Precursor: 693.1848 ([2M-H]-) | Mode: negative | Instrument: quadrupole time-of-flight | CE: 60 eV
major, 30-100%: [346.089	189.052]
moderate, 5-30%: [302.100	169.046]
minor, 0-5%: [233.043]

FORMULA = C18H15F2NO4
SMILES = O=C(O)C1CN(C(=O)c2ccc(-c3ccc(F)cc3)cc2F)CCO1
